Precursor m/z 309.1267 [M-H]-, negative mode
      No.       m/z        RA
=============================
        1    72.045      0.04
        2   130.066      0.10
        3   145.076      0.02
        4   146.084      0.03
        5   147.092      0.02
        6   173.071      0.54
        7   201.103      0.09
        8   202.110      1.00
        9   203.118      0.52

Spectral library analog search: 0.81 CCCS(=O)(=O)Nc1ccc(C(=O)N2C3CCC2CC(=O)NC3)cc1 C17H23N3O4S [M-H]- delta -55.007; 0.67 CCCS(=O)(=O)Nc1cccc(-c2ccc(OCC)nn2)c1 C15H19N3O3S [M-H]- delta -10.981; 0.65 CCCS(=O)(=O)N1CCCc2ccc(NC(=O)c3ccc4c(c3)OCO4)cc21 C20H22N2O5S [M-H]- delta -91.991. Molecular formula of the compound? C15H22N2O3S. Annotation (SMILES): CCC(=O)N1CCCc2cc(NS(=O)(=O)C(C)C)ccc21. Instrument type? Orbitrap ID-X. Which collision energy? NCE 60.
